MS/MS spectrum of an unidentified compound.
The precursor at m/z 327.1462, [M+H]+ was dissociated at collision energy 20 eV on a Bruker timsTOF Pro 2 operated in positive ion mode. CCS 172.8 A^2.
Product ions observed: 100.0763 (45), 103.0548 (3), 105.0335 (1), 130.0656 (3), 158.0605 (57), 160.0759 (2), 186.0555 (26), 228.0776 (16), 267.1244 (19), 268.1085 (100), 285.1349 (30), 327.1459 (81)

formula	C17H18N4O3
smiles	C(c1coc(-c2ccccc2)n1)c1nc(C(C)(C)NC(C)=O)no1
